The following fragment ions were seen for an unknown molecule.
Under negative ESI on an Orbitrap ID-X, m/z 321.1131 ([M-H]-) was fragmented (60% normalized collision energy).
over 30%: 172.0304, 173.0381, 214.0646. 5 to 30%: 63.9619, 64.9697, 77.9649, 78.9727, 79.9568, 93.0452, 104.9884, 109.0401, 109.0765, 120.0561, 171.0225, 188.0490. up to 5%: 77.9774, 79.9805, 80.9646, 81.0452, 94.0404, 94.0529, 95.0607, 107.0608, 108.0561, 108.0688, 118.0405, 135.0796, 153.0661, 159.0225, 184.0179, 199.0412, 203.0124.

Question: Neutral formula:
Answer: C13H18N6O2S
Question: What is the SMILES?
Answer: Cc1nn(C)c(C)c1S(=O)(=O)NC1CN(c2cnccn2)C1
